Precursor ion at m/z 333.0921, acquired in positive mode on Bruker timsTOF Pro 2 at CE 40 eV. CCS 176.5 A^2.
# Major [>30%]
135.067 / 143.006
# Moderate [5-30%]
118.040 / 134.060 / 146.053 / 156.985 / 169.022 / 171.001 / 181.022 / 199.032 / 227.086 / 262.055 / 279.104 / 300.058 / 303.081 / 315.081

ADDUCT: [M+H]+
PRECURSOR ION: C16H15ClFN4O+
FRAGMENTS: 315.081 C16H13ClFN4+, 303.081 C15H13ClFN4+, 300.058 C15H10ClFN4+, 156.985 C7H3ClFO+, 146.053 C10H7F+, 143.006 C7H5ClF+, 135.067 C6H7N4+, 118.040 C6H4N3+
FORMULA: C16H14ClFN4O
RDBE: 11
SMILES: Fc1cc(C2OCCC2Nc2ncnc3[nH]ccc23)ccc1Cl
